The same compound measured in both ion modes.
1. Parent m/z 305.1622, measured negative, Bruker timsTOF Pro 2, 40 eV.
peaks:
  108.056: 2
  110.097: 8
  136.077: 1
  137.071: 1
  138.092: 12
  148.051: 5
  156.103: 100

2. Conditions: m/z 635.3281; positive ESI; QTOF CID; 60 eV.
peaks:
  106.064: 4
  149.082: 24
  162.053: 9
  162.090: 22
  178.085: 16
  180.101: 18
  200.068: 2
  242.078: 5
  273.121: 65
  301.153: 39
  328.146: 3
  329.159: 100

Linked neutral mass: 306.1695 from 305.1622 as [M-H]-; 306.1694 from 635.3281 as [2M+Na]+
Anyone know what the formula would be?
C15H22N4O3
Note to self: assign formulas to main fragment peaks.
from the [M-H]- precursor, 156.103 C8H14NO2-; 148.051 C7H6N3O-; 138.092 C8H12NO-; 110.097 C7H12N-
Putative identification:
3-{1-[2-(4-cyclopropyl-1H-1,2,3-triazol-1-yl)acetyl]piperidin-2-yl}propanoic acid
In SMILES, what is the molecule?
O=C(O)CCC1CCCCN1C(=O)Cn1cc(C2CC2)nn1
